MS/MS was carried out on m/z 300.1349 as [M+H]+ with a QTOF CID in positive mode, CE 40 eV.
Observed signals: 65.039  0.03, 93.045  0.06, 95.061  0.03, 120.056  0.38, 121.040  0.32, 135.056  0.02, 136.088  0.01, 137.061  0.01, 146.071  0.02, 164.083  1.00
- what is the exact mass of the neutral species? 299.1270
- How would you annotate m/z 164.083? C8H10N3O+
- Suggest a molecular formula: C16H17N3O3
- What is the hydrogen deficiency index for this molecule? 10
- Best-matching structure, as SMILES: COc1ccc2c(c1)OCCN(C(=O)c1ccc(C)nn1)C2
